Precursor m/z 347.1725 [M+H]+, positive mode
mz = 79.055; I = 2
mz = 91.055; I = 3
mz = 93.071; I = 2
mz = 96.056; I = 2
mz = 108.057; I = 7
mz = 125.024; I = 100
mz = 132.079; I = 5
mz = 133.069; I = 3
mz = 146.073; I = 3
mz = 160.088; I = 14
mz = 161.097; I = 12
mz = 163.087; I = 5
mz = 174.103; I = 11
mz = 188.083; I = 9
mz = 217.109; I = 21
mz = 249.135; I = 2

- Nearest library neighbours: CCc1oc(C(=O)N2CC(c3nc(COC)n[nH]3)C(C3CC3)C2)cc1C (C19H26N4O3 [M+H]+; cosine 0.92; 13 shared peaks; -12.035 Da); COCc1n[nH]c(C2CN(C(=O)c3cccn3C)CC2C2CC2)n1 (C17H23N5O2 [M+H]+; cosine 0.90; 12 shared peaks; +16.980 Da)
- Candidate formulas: C17H22N4O4 (+3.2 ppm), C15H30ClF2O2P (+3.5 ppm), C17H22F4N2O (-4.6 ppm), C16H25F2N2O2P (+8.8 ppm), C16H27ClF4O (-9.9 ppm); 54 CHNOPSFCl formulas within 10 ppm
- Which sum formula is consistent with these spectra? C17H22N4O4
- Which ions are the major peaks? 217.109 C11H13N4O+; 160.088 C9H10N3+; 125.024 C6H5O3+
- Which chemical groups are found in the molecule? amide; methoxy; pyrrolidine; furan
- Library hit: 5-[(3R,4R)-4-cyclopropyl-1-(5-methoxyfuran-2-carbonyl)pyrrolidin-3-yl]-3-(methoxymethyl)-1H-1,2,4-triazole
- Give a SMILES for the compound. COCc1n[nH]c(C2CN(C(=O)c3ccc(OC)o3)CC2C2CC2)n1
- Instrument: Bruker timsTOF Pro 2
- CE: 40 eV
- CCS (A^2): 183.2
